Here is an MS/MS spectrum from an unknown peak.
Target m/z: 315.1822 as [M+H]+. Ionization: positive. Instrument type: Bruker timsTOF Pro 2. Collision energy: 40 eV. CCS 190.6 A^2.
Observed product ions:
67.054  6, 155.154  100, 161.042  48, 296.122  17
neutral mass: 314.1743
formula: C17H22N4O2
rdbe: 9
groups: amide; tertiary amine; piperidine; pyrrolidine; furan; pyrazole
smiles: CN1CCCC2(CCN(C(=O)c3cc(-c4ccoc4)n[nH]3)C2)C1
